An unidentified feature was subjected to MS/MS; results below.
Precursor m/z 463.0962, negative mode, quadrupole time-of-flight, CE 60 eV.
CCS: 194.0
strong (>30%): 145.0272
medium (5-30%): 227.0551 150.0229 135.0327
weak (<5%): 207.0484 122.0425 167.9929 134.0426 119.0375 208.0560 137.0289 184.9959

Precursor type [M+HCOO]-; M(neutral) = 463.0962 - 44.9982 = 418.0980 Da.
255 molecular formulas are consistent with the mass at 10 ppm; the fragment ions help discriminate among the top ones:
C15H22N4O6S2 -0.2 ppm, 100%
C16H12F6N6O +0.8 ppm, 100%
C20H16F2N2O6 +0.8 ppm, 100%
C18H18F4N2O3S +1.4 ppm, 100%
C24H19FN2S2 +1.5 ppm, 100%
Fragment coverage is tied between C18H18F4N2O3S and C15H22N4O6S2; the assignment is C18H18F4N2O3S (+1.4 ppm, RDBE 9).
My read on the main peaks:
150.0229 C4H8NO3S-, loss of C15H11F4NO2
145.0272 C7H4F3-, loss of C12H15FN2O5S
Substructures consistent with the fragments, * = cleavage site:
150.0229 *S(=O)(=O)N1CCOCC1
145.0272 *c1ccccc1C(F)(F)F
The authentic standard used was 4-fluoro-3-(morpholine-4-sulfonyl)-N-{[2-(trifluoromethyl)phenyl]methyl}aniline, C18H18F4N2O3S, SMILES O=S(=O)(c1cc(NCc2ccccc2C(F)(F)F)ccc1F)N1CCOCC1.
